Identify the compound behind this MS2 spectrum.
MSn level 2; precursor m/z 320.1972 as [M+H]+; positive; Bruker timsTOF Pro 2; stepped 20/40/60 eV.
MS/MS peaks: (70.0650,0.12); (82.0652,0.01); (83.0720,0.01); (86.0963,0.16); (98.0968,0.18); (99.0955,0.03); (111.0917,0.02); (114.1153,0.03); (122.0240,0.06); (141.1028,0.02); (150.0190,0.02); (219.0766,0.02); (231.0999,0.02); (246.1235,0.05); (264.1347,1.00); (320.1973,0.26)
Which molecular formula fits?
C17H25N3O3
What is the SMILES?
CN(C)C1(CNC(=O)c2ccc(C(=O)OC(C)(C)C)cn2)CC1
Compound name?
tert-butyl 6-({[1-(dimethylamino)cyclopropyl]methyl}carbamoyl)pyridine-3-carboxylate
